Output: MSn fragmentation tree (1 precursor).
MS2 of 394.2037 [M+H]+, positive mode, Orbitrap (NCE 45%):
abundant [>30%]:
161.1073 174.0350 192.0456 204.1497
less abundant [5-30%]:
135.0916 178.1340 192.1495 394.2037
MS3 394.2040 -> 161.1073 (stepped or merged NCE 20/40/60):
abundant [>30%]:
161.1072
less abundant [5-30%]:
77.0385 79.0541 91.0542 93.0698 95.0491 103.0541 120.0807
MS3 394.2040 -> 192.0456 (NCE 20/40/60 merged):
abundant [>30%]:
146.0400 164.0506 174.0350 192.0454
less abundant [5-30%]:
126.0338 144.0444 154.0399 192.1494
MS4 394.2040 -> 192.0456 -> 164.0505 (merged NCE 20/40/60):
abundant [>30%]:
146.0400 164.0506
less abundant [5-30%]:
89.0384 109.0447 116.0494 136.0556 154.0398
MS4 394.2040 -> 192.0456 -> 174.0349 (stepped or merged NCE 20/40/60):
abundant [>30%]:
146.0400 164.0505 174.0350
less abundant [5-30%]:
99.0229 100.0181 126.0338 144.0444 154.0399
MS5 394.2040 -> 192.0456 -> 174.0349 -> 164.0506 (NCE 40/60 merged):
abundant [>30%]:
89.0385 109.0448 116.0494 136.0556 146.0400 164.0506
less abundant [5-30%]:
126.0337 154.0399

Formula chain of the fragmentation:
C22H25FN5O+ -(C12H12FN3O)-> C10H13N2+
C22H25FN5O+ -(C9H19FN4)-> C13H6NO+ -(CO)-> C12H6N+
C22H25FN5O+ -(C9H19FN4)-> C13H6NO+ -(H2O)-> C13H4N+
- Which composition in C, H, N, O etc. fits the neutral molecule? C22H24FN5O
- Translate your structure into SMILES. Cc1nc(C2CCN(C(=O)c3cc(F)cc4cccnc34)CC2)c2n1CCNC2
